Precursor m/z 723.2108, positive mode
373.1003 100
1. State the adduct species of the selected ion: [2M+Na]+
2. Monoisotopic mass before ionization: 350.1100
3. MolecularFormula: C17H19FN2O3S
4. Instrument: Bruker timsTOF Pro 2
5. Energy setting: stepped 20/40/60 eV
6. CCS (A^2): 266.2
